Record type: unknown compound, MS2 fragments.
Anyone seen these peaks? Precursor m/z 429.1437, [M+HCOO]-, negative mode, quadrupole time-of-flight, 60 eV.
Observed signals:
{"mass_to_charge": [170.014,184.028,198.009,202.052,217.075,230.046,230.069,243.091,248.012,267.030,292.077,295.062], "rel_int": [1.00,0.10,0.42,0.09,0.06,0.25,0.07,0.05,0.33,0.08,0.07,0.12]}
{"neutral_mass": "384.1452", "precursor_ion": "C19H26ClN2O7-", "fragments": "292.077 C15H15ClNO3-, 202.052 C11H8NO3-, 170.014 C8H7ClO2-", "formula": "C18H25ClN2O5", "rdbe": "7", "groups": "amide, alcohol, benzene ring, piperidine, aryl chloride", "smiles": "CCCOc1c(Cl)cc(C(=O)N2CCCC(O)(C(N)=O)C2)cc1OCC"}
